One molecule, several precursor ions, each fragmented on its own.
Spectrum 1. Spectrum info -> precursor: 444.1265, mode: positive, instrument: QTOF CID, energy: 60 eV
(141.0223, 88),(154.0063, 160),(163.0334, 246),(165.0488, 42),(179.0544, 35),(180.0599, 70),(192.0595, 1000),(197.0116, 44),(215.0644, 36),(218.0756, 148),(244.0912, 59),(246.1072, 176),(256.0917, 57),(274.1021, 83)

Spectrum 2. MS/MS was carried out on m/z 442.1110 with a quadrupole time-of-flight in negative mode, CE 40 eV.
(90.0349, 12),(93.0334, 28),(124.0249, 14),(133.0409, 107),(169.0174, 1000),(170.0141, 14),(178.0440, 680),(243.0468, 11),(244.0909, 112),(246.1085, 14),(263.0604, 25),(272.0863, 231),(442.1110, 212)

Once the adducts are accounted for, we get 443.1192 from 444.1265 as [M+H]+, 443.1183 from 442.1110 as [M-H]-.
formula: C21H22ClN5O2S
fragments: from the [M-H]- precursor, 272.0863 C14H14N3OS-; 244.0909 C13H14N3S-; 178.0440 C8H8N3S-; 169.0174 C7H6ClN2O-; 133.0409 C7H5N2O-
smiles: Cc1sc2ncnc(N3CCC(C(=O)Nc4ccc(C(N)=O)c(Cl)c4)CC3)c2c1C
